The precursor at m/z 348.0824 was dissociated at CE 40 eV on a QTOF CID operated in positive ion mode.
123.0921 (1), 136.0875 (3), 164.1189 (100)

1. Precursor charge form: [M+H]+
2. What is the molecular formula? C15H18BrN5
3. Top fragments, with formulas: 164.1189 C9H14N3+, 136.0875 C7H10N3+
4. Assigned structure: Cc1nc2c(c(NCc3cc(Br)cnc3N)n1)CCCC2
